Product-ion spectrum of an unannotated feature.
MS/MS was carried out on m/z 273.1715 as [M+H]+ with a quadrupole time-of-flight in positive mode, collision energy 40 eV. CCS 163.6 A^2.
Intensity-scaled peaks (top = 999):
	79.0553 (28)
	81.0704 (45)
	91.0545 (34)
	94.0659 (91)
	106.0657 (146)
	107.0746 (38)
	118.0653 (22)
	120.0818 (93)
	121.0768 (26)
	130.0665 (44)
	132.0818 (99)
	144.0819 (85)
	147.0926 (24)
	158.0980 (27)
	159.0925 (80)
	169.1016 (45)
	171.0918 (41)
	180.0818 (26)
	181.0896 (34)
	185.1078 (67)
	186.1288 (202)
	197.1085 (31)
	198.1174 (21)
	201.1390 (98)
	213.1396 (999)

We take [M+H]+, so the intact neutral weighs 273.1715 - 1.0073 = 272.1642 Da.
The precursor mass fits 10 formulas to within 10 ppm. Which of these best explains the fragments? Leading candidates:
C15H20N4O +1.9 ppm, 99%
C12H21FN4O2 -2.3 ppm, 77%
C13H25N2O2P -4.2 ppm, 64%
Fragment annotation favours C15H20N4O, with a +1.9 ppm error and RDBE of 8.
My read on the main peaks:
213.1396 C14H17N2+, loss of CH4N2O
201.1390 C13H17N2+, loss of C2H4N2O
186.1288 C13H16N+, loss of C2H5N3O
159.0925 C10H11N2+, loss of C5H10N2O
144.0819 C10H10N+, loss of C5H11N3O
132.0818 C9H10N+, loss of C6H11N3O
120.0818 C8H10N+, loss of C7H11N3O
106.0657 C7H8N+, loss of C8H13N3O
94.0659 C6H8N+, loss of C9H13N3O
Explained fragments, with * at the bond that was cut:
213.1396 *Cc1ccc(NC2CCCC(C#N)C2)cc1
201.1390 *c1ccc(NC2CCCC(C#N)C2)cc1
186.1288 *Cc1ccc(NC2CCCC(*)C2)cc1
106.0657 *C1CCCC(C#N)C1
Compound: N#CC1CCCC(Nc2ccc(CNC(N)=O)cc2)C1; Formula: C15H20N4O
